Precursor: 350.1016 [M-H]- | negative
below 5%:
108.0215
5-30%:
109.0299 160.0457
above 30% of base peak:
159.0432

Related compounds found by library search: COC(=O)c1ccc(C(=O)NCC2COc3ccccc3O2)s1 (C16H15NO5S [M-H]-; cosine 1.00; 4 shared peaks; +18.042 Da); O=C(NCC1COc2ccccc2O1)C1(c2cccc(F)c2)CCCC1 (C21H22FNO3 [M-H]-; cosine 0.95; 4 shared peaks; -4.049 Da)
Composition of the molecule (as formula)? C18H16F3NO3
Write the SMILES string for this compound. O=C(Cc1cccc(C(F)(F)F)c1)NCC1COc2ccccc2O1
MS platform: Bruker timsTOF Pro 2
Collision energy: 40 eV
Collision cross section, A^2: 183.2
